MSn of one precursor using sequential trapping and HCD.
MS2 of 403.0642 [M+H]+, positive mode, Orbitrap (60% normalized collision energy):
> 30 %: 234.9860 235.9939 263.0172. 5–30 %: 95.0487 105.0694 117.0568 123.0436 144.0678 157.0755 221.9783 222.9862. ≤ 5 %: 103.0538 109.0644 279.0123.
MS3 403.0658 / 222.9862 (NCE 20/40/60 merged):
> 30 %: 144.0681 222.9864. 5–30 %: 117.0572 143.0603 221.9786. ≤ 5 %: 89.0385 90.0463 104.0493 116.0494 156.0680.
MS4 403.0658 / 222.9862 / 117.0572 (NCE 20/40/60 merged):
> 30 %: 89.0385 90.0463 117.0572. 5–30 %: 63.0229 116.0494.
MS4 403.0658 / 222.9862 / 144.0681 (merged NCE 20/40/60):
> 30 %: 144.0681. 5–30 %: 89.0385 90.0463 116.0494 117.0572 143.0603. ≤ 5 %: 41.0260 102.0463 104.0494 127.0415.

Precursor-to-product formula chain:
C19H20BrN2O3+, minus C10H12O3 gives C9H8BrN2+, minus Br gives C9H8N2+
Provide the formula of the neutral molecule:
C19H19BrN2O3
Assigned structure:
COc1ccc(OCC(O)Cn2cnc(-c3ccc(Br)cc3)c2)cc1
